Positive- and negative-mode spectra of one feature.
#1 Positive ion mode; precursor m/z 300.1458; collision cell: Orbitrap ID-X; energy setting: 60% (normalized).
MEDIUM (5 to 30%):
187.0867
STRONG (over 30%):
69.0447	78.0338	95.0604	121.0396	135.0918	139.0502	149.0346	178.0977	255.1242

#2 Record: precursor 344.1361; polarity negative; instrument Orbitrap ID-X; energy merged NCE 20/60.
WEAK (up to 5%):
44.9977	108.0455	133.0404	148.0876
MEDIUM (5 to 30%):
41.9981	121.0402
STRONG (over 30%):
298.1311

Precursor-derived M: 299.1385 from 300.1458 as [M+H]+; 299.1379 from 344.1361 as [M+HCOO]-.
{"formula": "C15H17N5O2", "fragments": "from the [M+HCOO]- precursor, 298.1311 C15H16N5O2-; 121.0402 C6H5N2O-; 41.9981 CNO-", "smiles": "NC(=O)c1ccc(C(=O)N2CCCC(c3ncc[nH]3)C2)cn1"}
